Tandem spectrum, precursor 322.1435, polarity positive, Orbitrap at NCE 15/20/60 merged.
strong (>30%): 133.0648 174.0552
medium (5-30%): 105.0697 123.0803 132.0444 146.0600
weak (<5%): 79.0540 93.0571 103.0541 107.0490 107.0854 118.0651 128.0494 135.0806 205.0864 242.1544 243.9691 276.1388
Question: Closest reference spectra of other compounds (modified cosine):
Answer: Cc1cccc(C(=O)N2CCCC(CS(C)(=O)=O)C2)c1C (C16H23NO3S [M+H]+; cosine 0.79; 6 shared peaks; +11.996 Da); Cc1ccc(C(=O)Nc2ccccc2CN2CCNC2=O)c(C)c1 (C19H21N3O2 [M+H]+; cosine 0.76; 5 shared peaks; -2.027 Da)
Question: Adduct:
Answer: [M+H]+
Question: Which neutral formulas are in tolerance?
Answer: C12H20F5NO3 (-0.3 ppm), C20H19NO3 (-0.8 ppm), C8H19F4N7S (+1.1 ppm), C8H22F2N5O4P (-4.7 ppm); 21 CHNOPSFCl formulas within 5 ppm
Question: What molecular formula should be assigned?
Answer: C20H19NO3
Question: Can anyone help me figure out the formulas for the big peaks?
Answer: 174.0552 C10H8NO2+; 146.0600 C9H8NO+; 133.0648 C9H9O+; 118.0651 C8H8N+; 105.0697 C8H9+
Question: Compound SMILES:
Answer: Cc1ccc(C(=O)CC(C(=O)O)c2c[nH]c3ccccc23)c(C)c1
Question: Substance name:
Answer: Auxinole
